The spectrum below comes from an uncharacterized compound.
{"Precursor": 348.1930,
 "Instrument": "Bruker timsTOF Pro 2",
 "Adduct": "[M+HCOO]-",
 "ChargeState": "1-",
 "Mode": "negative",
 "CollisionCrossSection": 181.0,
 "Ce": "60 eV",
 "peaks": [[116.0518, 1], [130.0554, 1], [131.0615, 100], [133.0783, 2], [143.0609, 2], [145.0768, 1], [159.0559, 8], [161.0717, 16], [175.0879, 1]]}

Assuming [M+HCOO]-, subtracting the adduct gives 348.1930 - 44.9982 = 303.1948 Da for the neutral.
10 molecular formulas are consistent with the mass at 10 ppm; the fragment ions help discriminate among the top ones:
C17H25N3O2 +0.4 ppm, 100%
C15H30NO3P -5.1 ppm, 92%
C16H30ClNO2 -5.6 ppm, 78%
C13H21N9 +9.3 ppm, 100%
Spectrum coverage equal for C17H25N3O2 and C13H21N9. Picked C17H25N3O2, +0.4 ppm, RDBE 7.
Reading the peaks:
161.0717 C9H9N2O-, loss of C9H17NO3
159.0559 C9H7N2O-, loss of C9H19NO3
131.0615 C8H7N2-, loss of C10H19NO4
Best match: N-(4-methyl-2-{[2-(4-methylpiperidin-1-yl)-2-oxoethyl]amino}phenyl)acetamide (C17H25N3O2), SMILES CC(=O)Nc1ccc(C)cc1NCC(=O)N1CCC(C)CC1
